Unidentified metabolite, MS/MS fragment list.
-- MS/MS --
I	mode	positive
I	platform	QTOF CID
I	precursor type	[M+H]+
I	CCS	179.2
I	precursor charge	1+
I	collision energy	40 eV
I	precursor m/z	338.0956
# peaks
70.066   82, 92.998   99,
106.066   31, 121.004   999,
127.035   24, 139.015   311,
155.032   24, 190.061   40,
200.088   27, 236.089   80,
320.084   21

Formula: C15H13F2N3O4
Groups: carboxylic acid; amide; benzene ring; pyrrolidine; pyrazole; aryl fluoride
Smiles: O=C(O)c1cc(C(=O)N2CCC(Oc3cc(F)cc(F)c3)C2)n[nH]1
